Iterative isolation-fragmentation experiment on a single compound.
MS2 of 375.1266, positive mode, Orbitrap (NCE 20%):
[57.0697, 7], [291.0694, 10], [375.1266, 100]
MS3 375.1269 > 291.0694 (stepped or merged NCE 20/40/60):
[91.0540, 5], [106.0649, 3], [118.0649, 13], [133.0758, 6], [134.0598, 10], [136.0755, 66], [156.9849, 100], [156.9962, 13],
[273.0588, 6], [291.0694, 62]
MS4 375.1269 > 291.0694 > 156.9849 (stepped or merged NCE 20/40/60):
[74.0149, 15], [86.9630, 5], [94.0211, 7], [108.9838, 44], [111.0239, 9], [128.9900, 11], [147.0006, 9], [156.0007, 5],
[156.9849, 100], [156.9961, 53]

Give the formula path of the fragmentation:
C20H21ClFN2O2+ -(C5H8O)-> C15H13ClFN2O+ -(C8H10N2)-> C7H3ClFO+
Q: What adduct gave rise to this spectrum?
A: [M+H]+
Q: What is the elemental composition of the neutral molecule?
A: C20H20ClFN2O2
Q: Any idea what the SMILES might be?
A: CC(C)(C)C(=O)N1CCc2ccc(NC(=O)c3ccc(F)cc3Cl)cc21
